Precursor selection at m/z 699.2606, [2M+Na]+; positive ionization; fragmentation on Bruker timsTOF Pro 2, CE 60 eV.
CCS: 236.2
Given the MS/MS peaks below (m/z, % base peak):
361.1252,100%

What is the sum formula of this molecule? C16H17F3N4O. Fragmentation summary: 361.1252 C16H17F3N4NaO+.
